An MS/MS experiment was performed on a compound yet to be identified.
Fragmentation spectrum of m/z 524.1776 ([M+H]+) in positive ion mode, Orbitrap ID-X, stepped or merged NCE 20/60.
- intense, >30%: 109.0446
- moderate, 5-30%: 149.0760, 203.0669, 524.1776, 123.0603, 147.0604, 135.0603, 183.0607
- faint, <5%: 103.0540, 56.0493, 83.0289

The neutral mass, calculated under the [M+H]+ assumption, is 524.1776 - 1.0073 = 523.1703 Da.
Taking C28H27ClF5NO from the 208 candidates at 5 ppm (+0.4 ppm error, RDBE 13).
Top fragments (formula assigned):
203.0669 C13H9F2+, loss of C15H19ClF3NO
149.0760 C10H10F+, loss of C18H18ClF4NO
147.0604 C10H8F+, loss of C18H20ClF4NO
123.0603 C8H8F+, loss of C20H20ClF4NO
109.0446 C7H6F+, loss of C21H22ClF4NO; fluorobenzyl
What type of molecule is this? Benzene and substituted derivatives / Diphenylmethanes
Answer: Penfluridol; C28H27ClF5NO; OC1(c2ccc(Cl)c(C(F)(F)F)c2)CCN(CCCC(c2ccc(F)cc2)c2ccc(F)cc2)CC1
